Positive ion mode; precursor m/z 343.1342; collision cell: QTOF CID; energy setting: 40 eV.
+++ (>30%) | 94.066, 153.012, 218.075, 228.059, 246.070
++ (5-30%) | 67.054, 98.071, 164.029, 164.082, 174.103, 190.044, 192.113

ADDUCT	[M+H]+
PRECURSOR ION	C16H19N6OS+
FRAGMENTS	246.070 C12H12N3OS+, 228.059 C12H10N3S+, 218.075 C11H12N3S+, 192.113 C10H14N3O+, 190.044 C9H8N3S+, 164.029 C7H6N3S+, 94.066 C6H8N+, 67.054 C5H7+
FORMULA	C16H18N6OS
GROUPS	amide, piperidine, thiophene, pyrazole, pyrimidine
SMILES	[nH]1nc(C)cc1NC(=O)C1CCCN(c2ncnc3sccc23)C1
